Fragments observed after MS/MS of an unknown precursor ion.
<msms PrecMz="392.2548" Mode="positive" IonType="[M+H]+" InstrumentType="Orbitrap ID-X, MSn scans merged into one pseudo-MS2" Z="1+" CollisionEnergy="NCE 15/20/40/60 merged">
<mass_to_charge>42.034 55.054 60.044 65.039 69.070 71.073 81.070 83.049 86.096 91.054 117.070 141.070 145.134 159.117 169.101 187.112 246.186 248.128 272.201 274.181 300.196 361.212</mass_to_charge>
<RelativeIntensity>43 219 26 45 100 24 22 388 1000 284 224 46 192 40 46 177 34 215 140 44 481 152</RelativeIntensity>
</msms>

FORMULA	C21H33N3O4
SMILES	CNC(=O)C(NC(=O)C(CCCc1ccccc1)C(C)N(O)C=O)C(C)(C)C
